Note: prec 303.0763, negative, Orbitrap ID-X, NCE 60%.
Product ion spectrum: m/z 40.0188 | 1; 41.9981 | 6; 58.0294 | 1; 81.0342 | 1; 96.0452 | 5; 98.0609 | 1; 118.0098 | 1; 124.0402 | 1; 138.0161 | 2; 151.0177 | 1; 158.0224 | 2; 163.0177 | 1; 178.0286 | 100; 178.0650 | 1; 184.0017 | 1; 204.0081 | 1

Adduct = [M-H]-
Formula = C13H12F4N2O2
Smiles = FC(F)(F)c1cc(NC(=O)C2CCCC(=O)N2)ccc1F
